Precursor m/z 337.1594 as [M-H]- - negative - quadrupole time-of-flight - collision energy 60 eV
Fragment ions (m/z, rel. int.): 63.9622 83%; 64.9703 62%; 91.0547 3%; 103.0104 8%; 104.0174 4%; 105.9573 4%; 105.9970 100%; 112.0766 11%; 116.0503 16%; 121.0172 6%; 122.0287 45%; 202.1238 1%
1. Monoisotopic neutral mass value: 338.1664
2. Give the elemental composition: C17H26N2O3S
3. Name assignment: N-[(2-{[(propan-2-yl)sulfamoyl]methyl}phenyl)methyl]cyclopentanecarboxamide
4. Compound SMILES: c1(CNC(=O)C2CCCC2)ccccc1CS(=O)(=O)NC(C)C
